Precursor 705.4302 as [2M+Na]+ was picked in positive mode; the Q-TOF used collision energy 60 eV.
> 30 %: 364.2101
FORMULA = C18H31NO5
FRAGMENTS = 364.2101 C18H31NNaO5+
